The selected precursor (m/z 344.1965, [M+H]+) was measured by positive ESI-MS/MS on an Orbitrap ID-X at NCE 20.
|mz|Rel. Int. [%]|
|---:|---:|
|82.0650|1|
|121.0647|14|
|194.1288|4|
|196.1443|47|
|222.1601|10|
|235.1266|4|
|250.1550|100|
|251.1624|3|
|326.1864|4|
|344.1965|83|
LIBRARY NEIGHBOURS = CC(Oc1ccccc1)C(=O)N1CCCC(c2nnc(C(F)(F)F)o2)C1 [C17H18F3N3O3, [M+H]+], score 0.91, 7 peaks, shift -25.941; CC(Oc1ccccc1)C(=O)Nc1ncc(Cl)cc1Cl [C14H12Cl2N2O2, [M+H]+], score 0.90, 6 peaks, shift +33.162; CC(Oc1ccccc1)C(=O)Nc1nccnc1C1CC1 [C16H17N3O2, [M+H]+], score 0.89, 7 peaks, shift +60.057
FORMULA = C19H25N3O3
RDBE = 9
SMILES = CC(Oc1ccccc1)C(=O)N1CCC(c2nnc(C(C)C)o2)CC1
